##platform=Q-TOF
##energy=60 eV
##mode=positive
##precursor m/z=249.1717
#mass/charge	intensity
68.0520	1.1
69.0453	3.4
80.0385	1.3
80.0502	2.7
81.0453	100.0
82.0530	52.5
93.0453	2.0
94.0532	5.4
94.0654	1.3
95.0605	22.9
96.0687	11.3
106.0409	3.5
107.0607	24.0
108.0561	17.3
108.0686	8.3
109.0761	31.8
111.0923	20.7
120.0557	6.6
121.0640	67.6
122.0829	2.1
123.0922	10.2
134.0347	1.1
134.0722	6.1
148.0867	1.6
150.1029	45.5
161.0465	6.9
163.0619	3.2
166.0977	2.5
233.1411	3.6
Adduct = [M+H]+
Formula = C13H20N4O
Smiles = CCCc1nccn1Cc1noc(C(C)(C)C)n1
Name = 5-tert-butyl-3-[(2-propyl-1H-imidazol-1-yl)methyl]-1,2,4-oxadiazole
